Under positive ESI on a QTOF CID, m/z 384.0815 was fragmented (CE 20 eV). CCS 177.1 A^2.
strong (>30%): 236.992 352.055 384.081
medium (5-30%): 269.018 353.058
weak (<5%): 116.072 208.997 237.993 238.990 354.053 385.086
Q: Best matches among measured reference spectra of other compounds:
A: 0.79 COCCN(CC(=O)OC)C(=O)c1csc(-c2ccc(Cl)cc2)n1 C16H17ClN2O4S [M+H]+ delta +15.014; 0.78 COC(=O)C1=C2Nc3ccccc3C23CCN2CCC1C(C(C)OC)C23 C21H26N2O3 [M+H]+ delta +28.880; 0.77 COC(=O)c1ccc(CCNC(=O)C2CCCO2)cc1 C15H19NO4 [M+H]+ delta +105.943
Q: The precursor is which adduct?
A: [M+H]+
Q: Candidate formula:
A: C17H22BrNO4
Q: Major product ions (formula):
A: 352.055 C16H19BrNO3+, 269.018 C12H14BrO2+, 236.992 C11H10BrO+, 208.997 C10H10Br+, 116.072 C5H10NO2+
Q: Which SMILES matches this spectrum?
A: COCCC(Cc1cccc(Br)c1)C(=O)N1CCC(C(=O)O)C1
